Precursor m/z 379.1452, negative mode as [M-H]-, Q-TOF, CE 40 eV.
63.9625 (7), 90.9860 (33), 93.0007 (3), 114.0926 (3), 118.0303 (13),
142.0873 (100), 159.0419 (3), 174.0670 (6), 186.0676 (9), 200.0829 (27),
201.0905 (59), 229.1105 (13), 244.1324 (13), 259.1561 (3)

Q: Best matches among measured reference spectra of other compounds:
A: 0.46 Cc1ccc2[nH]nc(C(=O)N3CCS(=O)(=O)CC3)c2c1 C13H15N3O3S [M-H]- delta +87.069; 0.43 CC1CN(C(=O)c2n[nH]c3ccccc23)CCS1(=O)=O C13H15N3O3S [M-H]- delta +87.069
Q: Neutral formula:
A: C17H24N4O4S
Q: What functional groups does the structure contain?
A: amide; sulfone; methoxy; benzene ring
Q: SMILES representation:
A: COc1ccc(-c2nnc(S(=O)(=O)C(C)C(=O)NC(C)(C)C)n2C)cc1
Q: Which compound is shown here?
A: N-tert-butyl-2-{[5-(4-methoxyphenyl)-4-methyl-4H-1,2,4-triazol-3-yl]sulfonyl}propanamide
